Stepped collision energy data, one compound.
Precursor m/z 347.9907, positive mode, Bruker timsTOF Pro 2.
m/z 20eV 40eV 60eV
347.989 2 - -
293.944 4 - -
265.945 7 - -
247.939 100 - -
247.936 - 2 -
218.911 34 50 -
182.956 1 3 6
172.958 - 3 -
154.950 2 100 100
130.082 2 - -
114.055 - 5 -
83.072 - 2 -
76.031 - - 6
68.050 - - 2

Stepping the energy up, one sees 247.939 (C7H7BrNO2S+) lose its lead to 154.950 (C6H4Br+).
1. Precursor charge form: [M+H]+
2. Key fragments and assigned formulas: 247.939 C7H7BrNO2S+; 218.911 C6H4BrO2S+; 154.950 C6H4Br+
3. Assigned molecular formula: C12H14BrNO4S
4. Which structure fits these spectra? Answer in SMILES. c1cc(Br)ccc1S(=O)(=O)N(CC(=O)O)CC1CC1
